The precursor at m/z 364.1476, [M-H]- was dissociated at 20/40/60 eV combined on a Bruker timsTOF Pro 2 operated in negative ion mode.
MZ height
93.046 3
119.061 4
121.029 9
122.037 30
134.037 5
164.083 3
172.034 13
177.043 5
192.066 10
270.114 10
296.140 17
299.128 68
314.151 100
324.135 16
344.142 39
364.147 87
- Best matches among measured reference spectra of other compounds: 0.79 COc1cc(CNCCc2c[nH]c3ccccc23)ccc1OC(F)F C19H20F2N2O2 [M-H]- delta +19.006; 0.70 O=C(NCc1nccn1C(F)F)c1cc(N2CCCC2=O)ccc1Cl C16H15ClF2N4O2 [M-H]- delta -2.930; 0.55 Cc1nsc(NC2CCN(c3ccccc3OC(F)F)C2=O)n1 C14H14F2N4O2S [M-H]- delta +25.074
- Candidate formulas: C18H21F2N3O3 (-0.6 ppm), C13H27N5O3S2 (-1.8 ppm), C12H22F2N7O2P (+2.2 ppm), C12H27Cl2F2N5O (-3.3 ppm), C17H29Cl2NO3 (+6.6 ppm); 71 CHNOPSFCl formulas within 10 ppm
- Molecular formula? C18H21F2N3O3
- Which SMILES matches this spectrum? COc1ccc(CCNC(=O)C2CCCc3[nH]ncc32)cc1OC(F)F
- Exam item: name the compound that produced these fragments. N-{2-[3-(difluoromethoxy)-4-methoxyphenyl]ethyl}-4,5,6,7-tetrahydro-1H-indazole-4-carboxamide
